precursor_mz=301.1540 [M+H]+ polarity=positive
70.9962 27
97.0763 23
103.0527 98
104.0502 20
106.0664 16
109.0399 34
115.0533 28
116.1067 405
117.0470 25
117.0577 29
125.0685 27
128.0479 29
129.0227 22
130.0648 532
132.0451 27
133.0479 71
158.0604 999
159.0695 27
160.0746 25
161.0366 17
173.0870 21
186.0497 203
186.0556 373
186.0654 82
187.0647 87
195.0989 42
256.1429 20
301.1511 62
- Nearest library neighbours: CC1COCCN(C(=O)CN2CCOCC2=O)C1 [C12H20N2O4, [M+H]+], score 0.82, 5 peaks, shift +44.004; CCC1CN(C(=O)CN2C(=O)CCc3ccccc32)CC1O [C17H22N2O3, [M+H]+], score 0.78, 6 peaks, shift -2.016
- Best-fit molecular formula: C17H20N2O3
- Identify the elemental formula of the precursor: C17H21N2O3+
- Structure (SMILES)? CN(CC1CC(O)C1)C(=O)Cc1cc2ccccc2[nH]c1=O
- Assigned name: N-methyl-2-(2-oxo-1,2-dihydroquinolin-3-yl)-N-{[(1s,3s)-3-hydroxycyclobutyl]methyl}acetamide
- Which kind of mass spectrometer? Bruker timsTOF Pro 2
- CE: stepped 20/40/60 eV
- Collision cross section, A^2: 172.5
